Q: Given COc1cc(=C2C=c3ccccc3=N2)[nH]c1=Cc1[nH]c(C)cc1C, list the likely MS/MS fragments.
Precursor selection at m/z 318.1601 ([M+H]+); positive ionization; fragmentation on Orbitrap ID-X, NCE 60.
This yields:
118.065;10
142.065;31
169.076;16
170.084;11
185.071;23
259.123;21
270.113;6
271.111;38
285.127;11
286.135;100
288.114;52
302.130;9
